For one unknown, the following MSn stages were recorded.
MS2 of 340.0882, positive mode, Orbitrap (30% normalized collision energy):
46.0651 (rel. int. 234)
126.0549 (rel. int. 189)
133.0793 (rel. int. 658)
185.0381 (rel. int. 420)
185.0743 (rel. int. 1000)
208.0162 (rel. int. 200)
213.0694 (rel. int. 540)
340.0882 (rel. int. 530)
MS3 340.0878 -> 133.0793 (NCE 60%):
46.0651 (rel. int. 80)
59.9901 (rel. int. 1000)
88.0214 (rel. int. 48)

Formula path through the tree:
C15H19ClN3O2S+ -(C10H6ClNO2)-> C5H13N2S+
{"adduct": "[M+H]+", "formula": "C15H18ClN3O2S", "smiles": "CCN=C1SC(C(=O)Nc2ccc(Cl)cc2)CC(=O)N1CC", "name": "(2Z)-N-(4-chlorophenyl)-3-ethyl-2-(ethylimino)-4-oxo-1,3-thiazinane-6-carboxamide"}
